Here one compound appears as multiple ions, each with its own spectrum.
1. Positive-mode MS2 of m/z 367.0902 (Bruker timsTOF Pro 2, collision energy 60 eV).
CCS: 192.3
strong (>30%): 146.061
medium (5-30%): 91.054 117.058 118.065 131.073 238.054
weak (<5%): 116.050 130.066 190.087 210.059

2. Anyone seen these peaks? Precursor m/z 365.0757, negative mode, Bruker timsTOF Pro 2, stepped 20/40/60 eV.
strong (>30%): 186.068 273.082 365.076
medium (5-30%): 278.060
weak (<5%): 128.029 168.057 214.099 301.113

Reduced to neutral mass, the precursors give 366.0829 from 367.0902 as [M+H]+; 366.0830 from 365.0757 as [M-H]-.
formula	C15H18N4O3S2
fragments	from the [M-H]- precursor, 273.082 C13H13N4OS-
smiles	n1nc(NC(=O)c2ccc(N3CCCS3(=O)=O)cc2C)sc1CC
